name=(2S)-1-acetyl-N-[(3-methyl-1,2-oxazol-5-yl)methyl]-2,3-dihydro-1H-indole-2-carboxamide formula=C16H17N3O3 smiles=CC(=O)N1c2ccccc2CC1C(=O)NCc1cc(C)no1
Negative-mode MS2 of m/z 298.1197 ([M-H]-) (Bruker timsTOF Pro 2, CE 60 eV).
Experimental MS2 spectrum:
<peak_mz>116.0506 141.0471 142.0666 144.0454 158.0612</peak_mz>
<RelativeIntensity>100 7 5 11 2</RelativeIntensity>
